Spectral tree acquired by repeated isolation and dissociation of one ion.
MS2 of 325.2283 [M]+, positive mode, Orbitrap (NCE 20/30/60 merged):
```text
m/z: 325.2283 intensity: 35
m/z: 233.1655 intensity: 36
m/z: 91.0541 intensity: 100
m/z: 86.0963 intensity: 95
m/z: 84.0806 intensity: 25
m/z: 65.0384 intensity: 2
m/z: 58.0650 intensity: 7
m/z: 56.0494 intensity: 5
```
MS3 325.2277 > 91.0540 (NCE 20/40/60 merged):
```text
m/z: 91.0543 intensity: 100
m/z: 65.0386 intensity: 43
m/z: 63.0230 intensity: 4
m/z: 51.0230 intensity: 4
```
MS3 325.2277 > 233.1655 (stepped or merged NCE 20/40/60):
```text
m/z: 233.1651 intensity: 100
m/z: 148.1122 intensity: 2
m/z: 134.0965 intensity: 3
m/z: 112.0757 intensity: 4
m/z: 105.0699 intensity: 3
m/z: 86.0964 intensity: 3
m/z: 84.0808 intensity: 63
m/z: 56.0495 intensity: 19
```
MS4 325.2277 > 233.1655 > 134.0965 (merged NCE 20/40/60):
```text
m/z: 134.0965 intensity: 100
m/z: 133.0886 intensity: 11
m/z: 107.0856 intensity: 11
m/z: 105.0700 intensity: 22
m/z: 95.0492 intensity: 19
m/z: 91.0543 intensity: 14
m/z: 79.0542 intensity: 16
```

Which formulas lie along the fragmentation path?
C21H29N2O+ -(C14H22N2O)-> C7H7+
C21H29N2O+ -(C7H8)-> C14H21N2O+ -(C5H9NO)-> C9H12N+
Q: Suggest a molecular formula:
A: C21H29N2O+
Q: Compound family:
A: Organic acids and derivatives > Carboxylic acids and derivatives > Amino acids, peptides, and analogues
Q: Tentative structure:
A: CC[N+](CC)(CC(=O)Nc1c(C)cccc1C)Cc1ccccc1
Q: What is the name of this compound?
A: Denatonium
